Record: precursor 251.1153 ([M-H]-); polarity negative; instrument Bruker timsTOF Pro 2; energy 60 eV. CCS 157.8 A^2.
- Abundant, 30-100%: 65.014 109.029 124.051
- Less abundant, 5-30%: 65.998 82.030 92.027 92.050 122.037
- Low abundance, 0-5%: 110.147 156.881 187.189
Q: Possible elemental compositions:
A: C11H16N4O3 (+1.3 ppm), C8H17FN4O4 (-3.2 ppm), C9H21N2O4P (-5.2 ppm), C11H19ClF2N2 (+8.3 ppm), C11H16F4N2 (-9.5 ppm); 11 CHNOPSFCl formulas within 10 ppm
Q: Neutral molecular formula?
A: C11H16N4O3
Q: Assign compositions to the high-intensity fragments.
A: 124.051 C5H6N3O-; 122.037 C5H4N3O-; 109.029 C6H5O2-; 92.050 C6H6N-; 92.027 C4H2N3-; 82.030 C4H4NO-; 65.998 C3NO-; 65.014 C3HN2-
Q: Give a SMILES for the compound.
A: COc1nccc(NC(=O)N(CCO)C2CC2)n1
